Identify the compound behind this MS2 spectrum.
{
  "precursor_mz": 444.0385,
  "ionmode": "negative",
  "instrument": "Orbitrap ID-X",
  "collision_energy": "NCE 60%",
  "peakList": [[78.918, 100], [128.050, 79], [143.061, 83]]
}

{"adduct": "[M-H]-", "neutral_mass": "445.0460", "precursor_ion": "C20H19BrN3O2S-", "formula": "C20H20BrN3O2S", "rdbe": "12", "class": "Organoheterocyclic compounds / Isoquinolines and derivatives", "groups": "secondary amine; sulfonamide; benzene ring; pyridine; aryl bromide", "smiles": "C(CNS(=O)(=O)c1cccc2cnccc12)NCC=Cc1ccc(Br)cc1", "name": "h-89"}
